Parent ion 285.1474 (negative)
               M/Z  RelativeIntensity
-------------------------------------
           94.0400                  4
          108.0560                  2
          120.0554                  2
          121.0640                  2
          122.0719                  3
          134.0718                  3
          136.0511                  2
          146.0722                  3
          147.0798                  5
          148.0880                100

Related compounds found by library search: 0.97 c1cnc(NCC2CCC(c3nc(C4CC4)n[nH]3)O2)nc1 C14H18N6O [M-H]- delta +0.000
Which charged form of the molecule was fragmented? [M-H]-
Formula: C14H18N6O
Major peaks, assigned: 148.0880 C8H10N3-, 94.0400 C4H4N3-
Unsaturation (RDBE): 9
Which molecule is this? N-{[(2R,5S)-5-(3-cyclopropyl-1H-1,2,4-triazol-5-yl)oxolan-2-yl]methyl}pyrazin-2-amine
Structure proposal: c1cnc(NCC2CCC(c3nc(C4CC4)n[nH]3)O2)cn1
Which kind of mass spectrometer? Bruker timsTOF Pro 2
Energy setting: 40 eV
Collision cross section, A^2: 180.6
